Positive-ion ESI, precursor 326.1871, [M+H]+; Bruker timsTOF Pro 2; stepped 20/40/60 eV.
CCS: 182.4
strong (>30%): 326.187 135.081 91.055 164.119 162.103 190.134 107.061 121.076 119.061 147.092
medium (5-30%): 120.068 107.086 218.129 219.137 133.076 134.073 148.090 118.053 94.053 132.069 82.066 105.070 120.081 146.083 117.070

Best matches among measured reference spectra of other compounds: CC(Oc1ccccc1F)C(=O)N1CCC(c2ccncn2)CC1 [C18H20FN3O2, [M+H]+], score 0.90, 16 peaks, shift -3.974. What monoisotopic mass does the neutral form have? 325.1790. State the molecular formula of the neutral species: C19H23N3O2. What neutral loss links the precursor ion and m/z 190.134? C8H8O2. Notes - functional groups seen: amide; benzene ring; piperidine; pyrimidine. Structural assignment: Cc1ccc(OC(C)C(=O)N2CCC(c3ccncn3)CC2)cc1.
